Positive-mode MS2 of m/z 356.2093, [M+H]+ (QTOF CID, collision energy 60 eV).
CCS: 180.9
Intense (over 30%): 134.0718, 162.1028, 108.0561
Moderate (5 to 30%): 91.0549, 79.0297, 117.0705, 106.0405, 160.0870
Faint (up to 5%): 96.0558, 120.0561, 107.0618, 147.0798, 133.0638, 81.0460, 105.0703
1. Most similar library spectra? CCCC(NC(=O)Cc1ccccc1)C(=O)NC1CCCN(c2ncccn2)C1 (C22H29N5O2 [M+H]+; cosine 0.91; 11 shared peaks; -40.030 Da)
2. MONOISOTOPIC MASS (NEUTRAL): 355.2008
3. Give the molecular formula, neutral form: C19H25N5O2
4. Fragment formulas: 162.1028 C9H12N3+; 160.0870 C9H10N3+; 134.0718 C7H8N3+; 117.0705 C9H9+; 108.0561 C5H6N3+; 106.0405 C5H4N3+; 91.0549 C7H7+; 79.0297 C4H3N2+
5. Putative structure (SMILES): O=C(NC(CO)Cc1ccccc1)NC1CCCN(c2ncccn2)C1
